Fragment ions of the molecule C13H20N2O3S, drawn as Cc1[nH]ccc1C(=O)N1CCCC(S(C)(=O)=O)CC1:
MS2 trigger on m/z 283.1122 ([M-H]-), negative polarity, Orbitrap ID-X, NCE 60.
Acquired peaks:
[78.985, 100%](CH3O2S-) [63.962, 77%](O2S-) [80.050, 15%](C5H6N-) [203.118, 5%](C12H15N2O-)
